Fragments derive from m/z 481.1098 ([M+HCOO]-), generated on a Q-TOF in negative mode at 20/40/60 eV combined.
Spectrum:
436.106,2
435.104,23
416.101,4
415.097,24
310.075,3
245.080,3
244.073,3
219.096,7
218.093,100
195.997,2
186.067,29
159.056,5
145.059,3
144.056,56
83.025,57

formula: C20H19ClF2N4O3
smiles: COc1ccccc1C(NC(=O)NC(c1cccc(Cl)c1)C(F)F)c1noc(C)n1
